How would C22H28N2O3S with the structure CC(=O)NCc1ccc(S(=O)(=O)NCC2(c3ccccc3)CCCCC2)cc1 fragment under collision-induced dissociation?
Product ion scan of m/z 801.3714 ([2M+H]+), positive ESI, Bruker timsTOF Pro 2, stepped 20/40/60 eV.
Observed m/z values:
401.189 | 999 / 229.065 | 948 / 212.038 | 347 / 173.133 | 229 / 164.071 | 64 / 148.076 | 99 / 105.070 | 130 / 95.086 | 69 / 91.054 | 261
Ion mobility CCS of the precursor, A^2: 282.2
